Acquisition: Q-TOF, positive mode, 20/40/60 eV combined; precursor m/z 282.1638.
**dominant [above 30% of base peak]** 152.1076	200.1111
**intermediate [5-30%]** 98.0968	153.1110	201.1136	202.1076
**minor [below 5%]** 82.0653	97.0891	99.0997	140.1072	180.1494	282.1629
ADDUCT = [M+H]+
FORMULA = C14H23N3OS
FRAGMENTS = 200.1111 C10H18NOS+, 152.1076 C9H14NO+, 98.0968 C6H12N+
SMILES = CSCCC(=O)N1CCCCC1Cn1cc(C)cn1
NAME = 1-{2-[(4-methyl-1H-pyrazol-1-yl)methyl]piperidin-1-yl}-3-(methylsulfanyl)propan-1-one
